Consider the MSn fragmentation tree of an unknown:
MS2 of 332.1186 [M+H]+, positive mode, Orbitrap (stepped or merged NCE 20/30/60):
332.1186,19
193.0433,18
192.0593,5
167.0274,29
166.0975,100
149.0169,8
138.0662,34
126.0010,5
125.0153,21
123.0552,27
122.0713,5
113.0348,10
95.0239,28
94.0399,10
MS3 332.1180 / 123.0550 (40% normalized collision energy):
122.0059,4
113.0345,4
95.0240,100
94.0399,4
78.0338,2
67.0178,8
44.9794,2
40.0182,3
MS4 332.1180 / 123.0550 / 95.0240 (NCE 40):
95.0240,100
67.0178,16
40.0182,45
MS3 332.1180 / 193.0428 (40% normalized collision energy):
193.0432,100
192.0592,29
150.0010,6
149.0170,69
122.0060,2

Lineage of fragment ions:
C15H18N5O2S+, minus C9H11N3OS gives C6H7N2O+, minus C2H4 gives C4H3N2O+
C15H18N5O2S+, minus C6H9N3O gives C9H9N2OS+
1. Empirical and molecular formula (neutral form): C15H17N5O2S
2. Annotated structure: CCn1nccc1C(=O)NCCn1c(C)nc2sccc2c1=O
